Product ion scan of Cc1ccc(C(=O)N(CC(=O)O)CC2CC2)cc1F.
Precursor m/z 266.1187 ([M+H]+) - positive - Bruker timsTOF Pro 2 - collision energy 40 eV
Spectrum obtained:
**over 30%** 109.0457 [C7H6F+] / 137.0408 [C8H6FO+]
**5 to 30%** 83.0297
